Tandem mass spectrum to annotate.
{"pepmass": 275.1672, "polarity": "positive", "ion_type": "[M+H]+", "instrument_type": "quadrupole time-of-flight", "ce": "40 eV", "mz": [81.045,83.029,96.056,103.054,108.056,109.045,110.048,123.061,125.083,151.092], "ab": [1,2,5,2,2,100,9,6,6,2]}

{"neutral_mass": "274.1594", "precursor_ion": "C15H20FN4+", "fragments": "125.083 C5H9N4+, 123.061 C8H8F+, 109.045 C7H6F+, 96.056 C4H6N3+", "diagnostic_ions": "109.045 = fluorobenzyl", "formula": "C15H19FN4", "rdbe": "8", "groups": "secondary amine; benzene ring; pyrimidine; aryl fluoride", "smiles": "CC(C)C(NCc1nccc(N)n1)c1ccc(F)cc1"}
